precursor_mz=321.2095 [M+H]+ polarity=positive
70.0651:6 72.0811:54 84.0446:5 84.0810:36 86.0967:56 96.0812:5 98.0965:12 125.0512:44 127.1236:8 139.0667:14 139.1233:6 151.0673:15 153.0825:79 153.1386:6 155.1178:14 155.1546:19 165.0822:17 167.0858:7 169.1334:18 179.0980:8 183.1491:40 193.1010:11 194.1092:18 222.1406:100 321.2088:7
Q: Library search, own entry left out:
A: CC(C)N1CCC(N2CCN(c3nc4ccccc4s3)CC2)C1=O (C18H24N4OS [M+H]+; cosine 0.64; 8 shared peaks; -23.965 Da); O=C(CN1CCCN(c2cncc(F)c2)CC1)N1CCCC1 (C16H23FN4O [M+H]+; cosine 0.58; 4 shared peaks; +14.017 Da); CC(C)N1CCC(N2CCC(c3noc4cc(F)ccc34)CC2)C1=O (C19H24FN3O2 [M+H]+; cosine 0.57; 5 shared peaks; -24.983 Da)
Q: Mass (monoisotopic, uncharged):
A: 320.2012
Q: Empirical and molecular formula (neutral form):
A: C17H25FN4O
Q: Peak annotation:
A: 222.1406 C12H17FN3+; 153.0825 C8H10FN2+; 86.0967 C5H12N+
Q: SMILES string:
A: N1(c2cncc(F)c2)CCCN(C2CCN(C(C)C)C2=O)CC1
Q: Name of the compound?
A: 3-[4-(5-fluoropyridin-3-yl)-1,4-diazepan-1-yl]-1-(propan-2-yl)pyrrolidin-2-one
Q: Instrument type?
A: Bruker timsTOF Pro 2
Q: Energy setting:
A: 40 eV
Q: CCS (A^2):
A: 173.8
